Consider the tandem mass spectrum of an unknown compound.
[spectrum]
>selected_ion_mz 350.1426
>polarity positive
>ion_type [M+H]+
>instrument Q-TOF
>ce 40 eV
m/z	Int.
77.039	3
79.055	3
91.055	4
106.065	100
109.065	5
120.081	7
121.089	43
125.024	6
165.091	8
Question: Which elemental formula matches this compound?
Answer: C18H23NO4S
Question: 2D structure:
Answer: CCOc1ccc(S(=O)(=O)N(CC)c2ccccc2)cc1OCC
